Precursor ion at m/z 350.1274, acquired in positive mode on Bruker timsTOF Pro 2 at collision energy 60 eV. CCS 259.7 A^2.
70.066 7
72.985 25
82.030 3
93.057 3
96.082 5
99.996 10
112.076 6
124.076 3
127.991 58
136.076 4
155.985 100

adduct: [M+H]+
formula: C17H20ClN3O3
fragments: 155.985 C6H3ClNO2+; 127.991 C5H3ClNO+; 99.996 C4H3ClN+
smiles: O(c1ncc(C(=O)N2CCCC2c2cc(C)no2)cc1Cl)C(C)C
name: 3-chloro-5-[2-(3-methyl-1,2-oxazol-5-yl)pyrrolidine-1-carbonyl]-2-(propan-2-yloxy)pyridine
